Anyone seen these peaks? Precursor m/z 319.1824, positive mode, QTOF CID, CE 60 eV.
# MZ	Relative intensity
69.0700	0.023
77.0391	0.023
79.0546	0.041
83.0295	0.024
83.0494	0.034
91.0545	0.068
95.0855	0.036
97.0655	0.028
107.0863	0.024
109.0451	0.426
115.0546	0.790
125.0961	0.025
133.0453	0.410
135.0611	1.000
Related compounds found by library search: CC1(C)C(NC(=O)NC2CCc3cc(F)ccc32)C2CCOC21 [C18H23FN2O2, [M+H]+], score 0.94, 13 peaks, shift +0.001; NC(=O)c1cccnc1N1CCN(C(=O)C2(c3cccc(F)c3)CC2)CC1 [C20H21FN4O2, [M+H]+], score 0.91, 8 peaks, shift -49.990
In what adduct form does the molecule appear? [M+H]+
Formulas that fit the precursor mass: C13H26F4N2S (-0.5 ppm), C18H23FN2O2 (+2.4 ppm), C8H24F2N8OS (-3.3 ppm); 25 CHNOPSFCl formulas within 10 ppm
Give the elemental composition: C18H23FN2O2
Formula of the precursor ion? C18H24FN2O2+
Write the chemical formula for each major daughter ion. 135.0611 C9H8F+, 133.0453 C9H6F+, 115.0546 C9H7+, 109.0451 C7H6F+, 95.0855 C7H11+, 91.0545 C7H7+, 83.0494 C5H7O+, 79.0546 C6H7+
Diagnostic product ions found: 109.0451 = fluorobenzyl, 91.0545 = benzyl/tropylium, 77.0391 = phenyl
Which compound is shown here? 3-{7,7-dimethyl-2-oxabicyclo[3.2.0]heptan-6-yl}-1-(6-fluoro-2,3-dihydro-1H-inden-1-yl)urea
Can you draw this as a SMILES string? CC1(C)C(NC(=O)NC2CCc3ccc(F)cc32)C2CCOC21
